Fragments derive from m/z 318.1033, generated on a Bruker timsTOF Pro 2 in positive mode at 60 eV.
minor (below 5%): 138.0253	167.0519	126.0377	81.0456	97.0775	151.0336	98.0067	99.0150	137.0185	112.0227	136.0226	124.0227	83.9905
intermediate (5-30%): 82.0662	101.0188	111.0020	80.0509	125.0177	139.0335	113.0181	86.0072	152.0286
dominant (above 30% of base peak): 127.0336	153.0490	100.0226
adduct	[M+H]+
formula	C14H15N5O2S
precursor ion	C14H16N5O2S+
fragments	153.0490 C7H9N2S+, 127.0336 C5H7N2S+, 111.0020 C4H3N2S+, 101.0188 C3H5N2S+, 82.0662 C5H8N+
smiles	o1nc(-c2ccoc2)nc1CN1CCN(c2nccs2)CC1
